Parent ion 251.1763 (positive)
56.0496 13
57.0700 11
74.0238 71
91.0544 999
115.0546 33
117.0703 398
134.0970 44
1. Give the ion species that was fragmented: [M+H]+
2. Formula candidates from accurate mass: C7H22N8S (+0.8 ppm), C11H23FN2O3 (-1.0 ppm), C12H27O3P (-3.0 ppm), C14H22N2O2 (+3.6 ppm), C13H27ClO2 (-3.7 ppm)
3. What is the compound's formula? C14H22N2O2
4. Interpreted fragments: 134.0970 C9H12N+; 117.0703 C9H9+; 115.0546 C9H7+; 91.0544 C7H7+; 74.0238 C2H4NO2+
5. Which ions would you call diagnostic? 91.0544 = benzyl/tropylium
6. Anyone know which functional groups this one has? primary amine; carbamate; benzene ring
7. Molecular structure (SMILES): CC(C)(C)OC(=O)NCC(N)Cc1ccccc1
8. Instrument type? Orbitrap ID-X
9. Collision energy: NCE 60
